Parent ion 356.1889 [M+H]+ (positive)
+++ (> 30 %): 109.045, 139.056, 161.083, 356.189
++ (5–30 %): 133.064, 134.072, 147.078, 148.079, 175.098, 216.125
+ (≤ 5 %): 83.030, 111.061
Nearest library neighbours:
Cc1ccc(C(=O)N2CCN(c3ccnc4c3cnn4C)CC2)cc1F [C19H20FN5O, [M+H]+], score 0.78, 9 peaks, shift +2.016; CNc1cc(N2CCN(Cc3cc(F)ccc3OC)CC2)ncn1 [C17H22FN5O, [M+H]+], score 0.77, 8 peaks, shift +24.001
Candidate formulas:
C10H25N7O7 (+0.2 ppm), C19H22FN5O (+2.2 ppm), C22H21N5 (+5.4 ppm); 40 CHNOPSFCl formulas within 10 ppm
Which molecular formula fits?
C19H22FN5O
Can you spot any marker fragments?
109.045 = fluorobenzyl
Structural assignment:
COc1ccc(F)cc1CN1CCN(c2ccnc3c2cnn3C)CC1
MS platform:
Bruker timsTOF Pro 2
CE:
20/40/60 eV combined
CCS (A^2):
190.6
